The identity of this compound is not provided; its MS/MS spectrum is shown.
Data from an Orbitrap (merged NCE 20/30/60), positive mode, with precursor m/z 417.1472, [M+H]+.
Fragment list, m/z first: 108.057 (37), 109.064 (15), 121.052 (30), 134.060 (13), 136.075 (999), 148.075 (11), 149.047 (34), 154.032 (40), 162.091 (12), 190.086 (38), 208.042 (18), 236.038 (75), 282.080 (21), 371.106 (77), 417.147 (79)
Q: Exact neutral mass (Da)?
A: 416.1406
Q: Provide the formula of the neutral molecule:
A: C21H24N2O5S
Q: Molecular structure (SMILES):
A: CCOC(=O)c1cc(CC)sc1NC(=O)C1CC(=O)N(c2ccc(OC)cc2)C1
